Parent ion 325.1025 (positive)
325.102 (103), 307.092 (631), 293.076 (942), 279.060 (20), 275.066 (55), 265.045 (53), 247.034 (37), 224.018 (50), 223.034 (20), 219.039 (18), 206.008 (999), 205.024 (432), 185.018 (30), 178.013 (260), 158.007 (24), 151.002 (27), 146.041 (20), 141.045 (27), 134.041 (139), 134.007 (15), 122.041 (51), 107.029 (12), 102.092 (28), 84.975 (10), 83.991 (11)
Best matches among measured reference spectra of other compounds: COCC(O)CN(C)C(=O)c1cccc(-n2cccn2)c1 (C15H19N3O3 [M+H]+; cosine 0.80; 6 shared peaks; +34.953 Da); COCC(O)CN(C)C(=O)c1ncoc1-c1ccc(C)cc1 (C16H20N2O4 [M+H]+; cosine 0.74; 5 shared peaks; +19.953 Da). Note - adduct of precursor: [M+H]+. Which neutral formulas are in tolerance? C7H19ClF2N6O2S (+1.7 ppm), C15H17FN2O3S (+2.6 ppm), C15H20ClF3S (+8.0 ppm), C9H18Cl2N8O (-8.8 ppm); 77 CHNOPSFCl formulas within 10 ppm. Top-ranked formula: C15H17FN2O3S. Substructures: amide; alcohol; methoxy; benzene ring; thiazole; aryl fluoride. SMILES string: COCCC(CO)NC(=O)c1csc(-c2ccccc2F)n1. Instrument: Bruker timsTOF Pro 2. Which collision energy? stepped 20/40/60 eV. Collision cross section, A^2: 172.7.
